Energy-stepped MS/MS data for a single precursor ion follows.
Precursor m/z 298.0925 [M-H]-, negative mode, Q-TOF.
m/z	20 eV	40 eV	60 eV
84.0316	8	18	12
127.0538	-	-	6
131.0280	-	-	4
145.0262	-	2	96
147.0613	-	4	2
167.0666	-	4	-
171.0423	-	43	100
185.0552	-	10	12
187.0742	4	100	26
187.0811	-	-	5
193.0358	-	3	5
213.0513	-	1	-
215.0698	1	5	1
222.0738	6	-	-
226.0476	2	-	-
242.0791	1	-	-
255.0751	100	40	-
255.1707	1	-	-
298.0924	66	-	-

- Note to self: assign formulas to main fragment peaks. 187.0742 C10H10F3-, 171.0423 C9H6F3-, 145.0262 C7H4F3-, 84.0316 CH2N5-
- Formula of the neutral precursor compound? C12H12F3N5O
- What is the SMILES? CCC(C(=O)Nc1nnn[nH]1)c1cccc(C(F)(F)F)c1
